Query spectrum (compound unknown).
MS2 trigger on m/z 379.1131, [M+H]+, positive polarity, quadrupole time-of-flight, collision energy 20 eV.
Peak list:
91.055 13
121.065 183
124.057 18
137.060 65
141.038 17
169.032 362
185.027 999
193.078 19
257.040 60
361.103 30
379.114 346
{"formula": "C18H19FN2O4S", "smiles": "COc1ccc(S(=O)(=O)NC2CCN(c3ccccc3F)C2=O)c(C)c1"}
